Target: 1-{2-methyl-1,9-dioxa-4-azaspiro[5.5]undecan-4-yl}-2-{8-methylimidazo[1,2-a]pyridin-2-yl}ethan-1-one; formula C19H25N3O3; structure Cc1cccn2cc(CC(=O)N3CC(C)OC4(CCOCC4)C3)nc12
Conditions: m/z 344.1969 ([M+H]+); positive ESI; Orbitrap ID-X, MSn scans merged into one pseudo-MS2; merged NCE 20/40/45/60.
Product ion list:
119.060:999 145.076:668 65.039:475 110.060:327 230.129:309 344.197:283 173.071:199 92.049:177
